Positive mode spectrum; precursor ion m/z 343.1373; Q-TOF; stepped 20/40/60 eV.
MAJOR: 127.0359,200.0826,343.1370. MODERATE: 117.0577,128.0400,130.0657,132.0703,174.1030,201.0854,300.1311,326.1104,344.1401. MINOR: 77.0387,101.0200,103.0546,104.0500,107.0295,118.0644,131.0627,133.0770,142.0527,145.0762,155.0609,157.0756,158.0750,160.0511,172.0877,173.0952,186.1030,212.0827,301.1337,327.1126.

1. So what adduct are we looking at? [M+H]+
2. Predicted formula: C18H16F2N4O
3. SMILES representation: c1ccccc1-n1nc(NC(=O)NCc2ccc(F)cc2F)cc1C
